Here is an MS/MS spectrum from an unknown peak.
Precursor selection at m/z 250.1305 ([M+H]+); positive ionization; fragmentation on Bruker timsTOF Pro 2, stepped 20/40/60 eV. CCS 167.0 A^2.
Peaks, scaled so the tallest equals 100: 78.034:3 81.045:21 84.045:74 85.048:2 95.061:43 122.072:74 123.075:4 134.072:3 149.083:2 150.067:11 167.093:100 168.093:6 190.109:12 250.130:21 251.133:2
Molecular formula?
C11H15N5O2
Structure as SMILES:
CNc1nc(C)cc(C(=O)NC2CNC(=O)C2)n1
What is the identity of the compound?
6-methyl-2-(methylamino)-N-(5-oxopyrrolidin-3-yl)pyrimidine-4-carboxamide
